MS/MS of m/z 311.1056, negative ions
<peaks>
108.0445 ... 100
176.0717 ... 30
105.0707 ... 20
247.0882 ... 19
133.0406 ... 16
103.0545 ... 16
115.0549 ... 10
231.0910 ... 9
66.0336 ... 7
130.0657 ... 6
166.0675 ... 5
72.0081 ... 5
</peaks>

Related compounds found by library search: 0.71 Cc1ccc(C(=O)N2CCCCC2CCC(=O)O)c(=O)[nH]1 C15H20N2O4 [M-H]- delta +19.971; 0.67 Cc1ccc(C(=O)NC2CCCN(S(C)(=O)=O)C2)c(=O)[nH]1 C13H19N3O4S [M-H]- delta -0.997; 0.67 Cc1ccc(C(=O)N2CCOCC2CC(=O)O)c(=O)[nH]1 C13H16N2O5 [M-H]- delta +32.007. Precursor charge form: [M-H]-. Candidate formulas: C16H21ClO4 (+0.1 ppm), C9H21ClN6O2S (-2.1 ppm), C17H16F4O (-2.7 ppm), C17H16N2O4 (+6.0 ppm), C9H17F5N2O4 (+6.5 ppm); 47 CHNOPSFCl formulas within 10 ppm. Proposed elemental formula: C17H16N2O4. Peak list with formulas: 176.0717 C10H10NO2-; 108.0445 C6H6NO-; 105.0707 C8H9-. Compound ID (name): 2-(6-methyl-2-oxo-1,2-dihydropyridine-3-carbonyl)-1,2,3,4-tetrahydroisoquinoline-3-carboxylic acid. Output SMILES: Cc1ccc(C(=O)N2Cc3ccccc3CC2C(=O)O)c(=O)[nH]1. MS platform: Bruker timsTOF Pro 2. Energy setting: 60 eV. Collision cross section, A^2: 173.0.
